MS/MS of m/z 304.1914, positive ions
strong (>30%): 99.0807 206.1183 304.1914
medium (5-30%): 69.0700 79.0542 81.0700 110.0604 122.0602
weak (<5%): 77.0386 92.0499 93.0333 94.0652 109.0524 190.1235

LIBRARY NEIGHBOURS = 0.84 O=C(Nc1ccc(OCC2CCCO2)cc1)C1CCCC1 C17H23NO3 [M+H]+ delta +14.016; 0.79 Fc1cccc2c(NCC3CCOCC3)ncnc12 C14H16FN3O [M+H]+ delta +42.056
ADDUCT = [M+H]+
FORMULA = C18H25NO3
SMILES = O=C(Nc1ccc(OCC2CCOCC2)cc1)C1CCCC1
INSTRUMENT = Bruker timsTOF Pro 2
COLLISION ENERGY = stepped 20/40/60 eV
CCS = 186.3
